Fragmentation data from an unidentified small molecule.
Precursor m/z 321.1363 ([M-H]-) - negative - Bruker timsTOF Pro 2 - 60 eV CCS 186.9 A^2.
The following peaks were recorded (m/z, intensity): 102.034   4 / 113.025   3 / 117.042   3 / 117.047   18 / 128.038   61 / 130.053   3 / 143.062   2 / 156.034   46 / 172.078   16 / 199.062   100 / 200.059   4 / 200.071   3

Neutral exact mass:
322.1430
The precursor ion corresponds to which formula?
C18H17N4O2-
List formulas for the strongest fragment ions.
199.062 C10H7N4O-, 128.038 C8H4N2-, 102.034 C7H4N-
Calculated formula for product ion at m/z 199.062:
C10H7N4O-
Interpret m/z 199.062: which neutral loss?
C8H10O
Formula:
C18H18N4O2
Rings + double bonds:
12
Anyone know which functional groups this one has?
amide; methoxy; benzene ring
Candidate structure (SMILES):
COC(C(=O)Nc1ccc(-c2nc(C)n[nH]2)cc1)c1ccccc1
